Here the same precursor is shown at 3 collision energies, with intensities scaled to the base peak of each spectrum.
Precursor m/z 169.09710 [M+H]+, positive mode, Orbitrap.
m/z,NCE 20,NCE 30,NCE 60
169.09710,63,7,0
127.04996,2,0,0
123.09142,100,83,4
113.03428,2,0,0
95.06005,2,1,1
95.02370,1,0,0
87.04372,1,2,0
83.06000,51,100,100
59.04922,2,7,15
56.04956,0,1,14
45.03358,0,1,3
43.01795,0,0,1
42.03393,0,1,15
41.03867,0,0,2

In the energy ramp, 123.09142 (C7H11N2+) starts as the base peak and 83.06000 (C4H7N2+) ends as it.
Fragments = 123.09142 C7H11N2+, 83.06000 C4H7N2+, 59.04922 C3H7O+
Formula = C8H12N2O2
Smiles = Cc1ccn(C(C)(C)C(=O)O)n1
